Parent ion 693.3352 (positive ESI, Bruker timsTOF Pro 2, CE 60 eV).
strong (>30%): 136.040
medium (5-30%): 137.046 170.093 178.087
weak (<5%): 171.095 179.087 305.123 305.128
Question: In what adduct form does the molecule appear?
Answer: [2M+H]+
Question: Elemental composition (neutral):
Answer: C17H22N4O4
Question: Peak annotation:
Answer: 178.087 C10H12NO2+, 170.093 C7H12N3O2+, 136.040 C7H6NO2+
Question: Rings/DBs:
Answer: 9
Question: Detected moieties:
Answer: amide; imide; urea; pyridine; piperidine
Question: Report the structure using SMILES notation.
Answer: CCCOc1nc(C)ccc1C(=O)N1CCCC2(C1)NC(=O)NC2=O
Question: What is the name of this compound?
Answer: 7-(6-methyl-2-propoxypyridine-3-carbonyl)-1,3,7-triazaspiro[4.5]decane-2,4-dione
